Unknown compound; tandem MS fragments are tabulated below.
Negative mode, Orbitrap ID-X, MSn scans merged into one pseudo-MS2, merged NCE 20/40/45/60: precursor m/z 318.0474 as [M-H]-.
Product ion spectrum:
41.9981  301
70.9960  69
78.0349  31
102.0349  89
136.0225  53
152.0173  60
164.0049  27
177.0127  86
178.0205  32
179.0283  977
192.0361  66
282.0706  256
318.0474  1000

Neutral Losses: ClH (hydrogen chloride) to 282.0706
Formula: C15H14ClN3OS
Smiles: Cc1sc2nc(CNc3ccccc3Cl)[nH]c(=O)c2c1C
